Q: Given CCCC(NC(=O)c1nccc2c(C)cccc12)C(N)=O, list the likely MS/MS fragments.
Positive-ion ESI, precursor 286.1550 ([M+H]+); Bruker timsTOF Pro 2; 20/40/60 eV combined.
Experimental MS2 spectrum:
strong (>30%): 115.055 142.066 241.134
medium (5-30%): 116.050 140.050
weak (<5%): 170.061 269.129
CCS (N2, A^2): 166.8
